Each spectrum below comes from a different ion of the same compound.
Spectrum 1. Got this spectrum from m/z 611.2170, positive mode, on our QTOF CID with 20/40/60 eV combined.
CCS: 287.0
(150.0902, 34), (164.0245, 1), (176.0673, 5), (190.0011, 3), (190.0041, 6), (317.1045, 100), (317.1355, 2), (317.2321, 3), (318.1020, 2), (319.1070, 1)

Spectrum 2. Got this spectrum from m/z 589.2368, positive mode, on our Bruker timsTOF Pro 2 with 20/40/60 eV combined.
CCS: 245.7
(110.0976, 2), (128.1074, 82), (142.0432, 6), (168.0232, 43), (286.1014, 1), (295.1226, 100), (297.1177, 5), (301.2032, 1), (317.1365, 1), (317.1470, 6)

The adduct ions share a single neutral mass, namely 294.1139 from 611.2170 as [2M+Na]+; 294.1148 from 589.2368 as [2M+H]+.
Predicted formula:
C13H18N4O2S
What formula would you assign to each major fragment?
from the [2M+Na]+ precursor, 317.1045 C13H18N4NaO2S+; 190.0041 C6H5N3NaOS+
What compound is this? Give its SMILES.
n1nc(NC(=O)NC2CC3CC(O)C2C3)sc1C1CC1
Identify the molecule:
1-(5-cyclopropyl-1,3,4-thiadiazol-2-yl)-3-[(1RS,2RS&,4SR,6SR&)-6-hydroxybicyclo[2.2.1]heptan-2-yl]urea
